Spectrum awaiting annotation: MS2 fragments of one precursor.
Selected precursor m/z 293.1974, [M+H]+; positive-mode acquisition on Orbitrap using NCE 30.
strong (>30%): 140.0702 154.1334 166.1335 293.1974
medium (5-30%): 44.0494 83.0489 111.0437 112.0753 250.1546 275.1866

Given [M+H]+, one obtains M = 293.1974 - 1.0073 = 292.1901 Da.
My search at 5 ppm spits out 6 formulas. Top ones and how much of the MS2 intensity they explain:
C15H24N4O2 +0.7 ppm, 100%
C8H24N10S -1.7 ppm, 42%
C12H25FN4O3 -3.2 ppm, 60%
C10H25ClN8 +3.6 ppm, 59%
Fragment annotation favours C15H24N4O2, with a +0.7 ppm error and RDBE of 6.
Fragment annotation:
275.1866 C15H23N4O+, loss of water (H2O)
250.1546 C13H20N3O2+, loss of C2H5N
166.1335 C9H16N3+, loss of C6H9NO2
154.1334 C8H16N3+, loss of C7H9NO2
140.0702 C7H10NO2+, loss of C8H15N3
112.0753 C6H10NO+, loss of C9H15N3O
111.0437 C6H7O2+, loss of C9H18N4
83.0489 C5H7O+, loss of C10H18N4O
44.0494 C2H6N+, loss of C13H19N3O2
Substructures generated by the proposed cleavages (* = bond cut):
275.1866 *CC1CNCC1(C*)C(=O)Nc1ccn(CCC(C)C)n1
250.1546 *C1COCC1(*)C(=O)Nc1ccn(CCC(C)C)n1
154.1334 *Nc1ccn(CCC(C)C)n1
140.0702 *C(=O)C12CNCC1COC2
Annotation: C(=O)(Nc1ccn(CCC(C)C)n1)C12CNCC1COC2, C15H24N4O2
